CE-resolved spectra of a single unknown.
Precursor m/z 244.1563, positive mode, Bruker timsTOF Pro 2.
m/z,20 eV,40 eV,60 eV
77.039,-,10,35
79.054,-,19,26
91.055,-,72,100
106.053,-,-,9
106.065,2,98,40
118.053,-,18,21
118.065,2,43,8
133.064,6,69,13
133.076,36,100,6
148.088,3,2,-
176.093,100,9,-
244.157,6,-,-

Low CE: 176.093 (C8H10N5+) most intense. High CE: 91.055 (C7H7+) most intense.
1. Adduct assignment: [M+H]+
2. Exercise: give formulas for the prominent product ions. 176.093 C8H10N5+; 91.055 C7H7+; 79.054 C6H7+; 77.039 C6H5+
3. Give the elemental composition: C13H17N5
4. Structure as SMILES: Cc1ccc(-n2nnnc2NC2CCCC2)cc1
5. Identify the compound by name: N-cyclopentyl-1-(4-methylphenyl)-1H-1,2,3,4-tetrazol-5-amine
